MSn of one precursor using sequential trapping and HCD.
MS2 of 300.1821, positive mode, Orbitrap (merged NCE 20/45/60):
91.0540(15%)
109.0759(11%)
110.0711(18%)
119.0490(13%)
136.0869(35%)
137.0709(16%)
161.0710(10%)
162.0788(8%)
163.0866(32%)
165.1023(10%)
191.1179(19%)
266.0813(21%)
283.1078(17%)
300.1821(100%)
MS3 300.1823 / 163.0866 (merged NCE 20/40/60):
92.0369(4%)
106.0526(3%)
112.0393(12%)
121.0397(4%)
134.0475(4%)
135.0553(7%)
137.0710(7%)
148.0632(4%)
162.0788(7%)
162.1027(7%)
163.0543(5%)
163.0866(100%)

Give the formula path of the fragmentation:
C16H22N5O+, minus C7H11N3 gives C9H11N2O+
What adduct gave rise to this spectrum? [M+H]+. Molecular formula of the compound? C16H21N5O. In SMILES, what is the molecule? CCOc1cccnc1N1CCN(c2cc(C)ncn2)CC1.
